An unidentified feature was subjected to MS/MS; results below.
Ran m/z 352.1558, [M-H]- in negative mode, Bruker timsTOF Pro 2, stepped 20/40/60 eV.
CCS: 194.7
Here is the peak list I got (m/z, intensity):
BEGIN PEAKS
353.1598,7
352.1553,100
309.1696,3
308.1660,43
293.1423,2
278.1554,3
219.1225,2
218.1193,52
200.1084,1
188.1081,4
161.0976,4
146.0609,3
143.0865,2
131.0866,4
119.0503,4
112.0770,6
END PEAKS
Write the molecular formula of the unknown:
C21H23NO4
Annotated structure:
CN(Cc1ccc(C(=O)O)cc1)C(=O)C1CCCOC1c1ccccc1
Compound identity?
4-{[N-methyl-1-(2-phenyloxan-3-yl)formamido]methyl}benzoic acid
